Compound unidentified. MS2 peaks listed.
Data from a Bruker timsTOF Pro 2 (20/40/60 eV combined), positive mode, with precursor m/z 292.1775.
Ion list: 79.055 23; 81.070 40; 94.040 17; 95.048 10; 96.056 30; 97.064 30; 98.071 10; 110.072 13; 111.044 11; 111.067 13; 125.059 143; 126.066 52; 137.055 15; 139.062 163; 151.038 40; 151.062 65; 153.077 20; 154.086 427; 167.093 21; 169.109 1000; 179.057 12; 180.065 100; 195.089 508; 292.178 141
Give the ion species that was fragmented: [M+H]+
Calculate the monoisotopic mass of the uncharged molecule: 291.1695
m/z 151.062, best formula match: C6H7N4O+
Which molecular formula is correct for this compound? C14H21N5O2
How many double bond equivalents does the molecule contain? 7
Which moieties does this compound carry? methoxy; aniline nitrogen; urea; pyrimidine
Annotation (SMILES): C1CC=CCC1NC(=O)Nc1c(OC)ncnc1N(C)C
Which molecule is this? 1-(cyclohex-3-en-1-yl)-3-[4-(dimethylamino)-6-methoxypyrimidin-5-yl]urea
